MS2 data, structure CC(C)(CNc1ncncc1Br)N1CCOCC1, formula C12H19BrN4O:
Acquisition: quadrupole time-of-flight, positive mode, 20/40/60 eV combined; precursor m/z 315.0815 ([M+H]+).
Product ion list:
88.076[0.05] (C4H10NO+),
142.123[0.10] (C8H16NO+),
173.967[0.20] (C4H5BrN3+),
185.966[0.08] (C5H5BrN3+),
186.987[0.05],
228.013[1.00] (C8H11BrN3+),
315.082[0.40] (C12H20BrN4O+)
Ion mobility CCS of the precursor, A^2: 159.4
